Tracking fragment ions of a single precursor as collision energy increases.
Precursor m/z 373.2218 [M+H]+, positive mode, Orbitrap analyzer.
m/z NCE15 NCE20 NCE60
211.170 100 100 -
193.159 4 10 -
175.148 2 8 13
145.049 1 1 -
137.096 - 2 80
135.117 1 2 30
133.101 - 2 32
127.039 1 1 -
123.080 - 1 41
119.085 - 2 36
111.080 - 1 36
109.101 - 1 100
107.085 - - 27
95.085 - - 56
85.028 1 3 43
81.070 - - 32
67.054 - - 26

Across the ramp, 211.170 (C13H23O2+) is the base peak at the low end and 109.101 (C8H13+) at the high end.
1. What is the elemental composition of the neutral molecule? C19H32O7
2. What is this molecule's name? Megastigm-5-en-4-one 9-glucoside
3. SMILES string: CC1=C(CCC(C)OC2OC(CO)C(O)C(O)C2O)C(C)(C)CCC1=O
